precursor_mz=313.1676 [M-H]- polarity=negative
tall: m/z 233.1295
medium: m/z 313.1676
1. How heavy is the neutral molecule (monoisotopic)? 314.1743
2. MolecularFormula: C17H22N4O2
3. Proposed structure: CC1CN(C(=O)c2ccc(NCc3cc[nH]n3)cc2)CC(C)O1
4. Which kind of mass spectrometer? Bruker timsTOF Pro 2
5. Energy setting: 20 eV
6. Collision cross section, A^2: 190.6
